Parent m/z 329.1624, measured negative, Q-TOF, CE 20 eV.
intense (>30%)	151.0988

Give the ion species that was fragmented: [M-H]-. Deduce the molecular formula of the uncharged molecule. C17H22N4O3. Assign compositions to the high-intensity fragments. 151.0988 C7H11N4-. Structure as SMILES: COc1cccc(OC)c1CC(=O)N1CCCCC1c1nc[nH]n1.
